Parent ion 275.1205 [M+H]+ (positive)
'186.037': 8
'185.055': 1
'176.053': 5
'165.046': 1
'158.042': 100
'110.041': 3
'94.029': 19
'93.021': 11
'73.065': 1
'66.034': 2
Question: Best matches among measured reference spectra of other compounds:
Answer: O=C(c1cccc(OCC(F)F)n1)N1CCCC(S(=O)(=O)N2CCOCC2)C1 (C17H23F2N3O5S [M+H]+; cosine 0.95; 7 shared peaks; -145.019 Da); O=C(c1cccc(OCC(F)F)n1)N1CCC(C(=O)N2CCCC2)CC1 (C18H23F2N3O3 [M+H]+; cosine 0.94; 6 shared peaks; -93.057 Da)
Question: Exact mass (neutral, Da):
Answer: 274.1129
Question: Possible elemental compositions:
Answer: C12H16F2N2O3 (+1.2 ppm), C10H16ClFN6 (+8.5 ppm), C18H14N2O (+9.5 ppm); 26 CHNOPSFCl formulas within 10 ppm
Question: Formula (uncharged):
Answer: C12H16F2N2O3
Question: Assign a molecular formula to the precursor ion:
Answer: C12H17F2N2O3+
Question: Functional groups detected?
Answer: amide; alcohol; pyridine
Question: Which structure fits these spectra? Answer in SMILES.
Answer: CC(C)(CO)NC(=O)c1cccc(OCC(F)F)n1
Question: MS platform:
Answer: Bruker timsTOF Pro 2
Question: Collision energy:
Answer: 40 eV
Question: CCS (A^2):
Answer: 156.7
